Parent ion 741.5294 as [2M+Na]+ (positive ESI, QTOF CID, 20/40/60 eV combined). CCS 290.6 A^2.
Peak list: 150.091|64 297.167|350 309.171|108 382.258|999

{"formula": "C20H33N5O", "fragments": "382.258 C20H33N5NaO+, 297.167 C15H22N4NaO+, 150.091 C9H12NO+", "smiles": "n1c(N2CCCC2)ccnc1C1CCN(CC(O)CN(C)C2CC2)CC1", "name": "1-[cyclopropyl(methyl)amino]-3-{4-[4-(pyrrolidin-1-yl)pyrimidin-2-yl]piperidin-1-yl}propan-2-ol"}
